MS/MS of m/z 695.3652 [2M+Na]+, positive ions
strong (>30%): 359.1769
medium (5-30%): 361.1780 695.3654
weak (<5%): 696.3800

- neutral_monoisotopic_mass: 336.1871
- Which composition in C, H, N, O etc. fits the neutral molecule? C18H28N2O2S
- Which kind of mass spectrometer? Bruker timsTOF Pro 2
- Energy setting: 20 eV
- CCS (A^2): 257.9
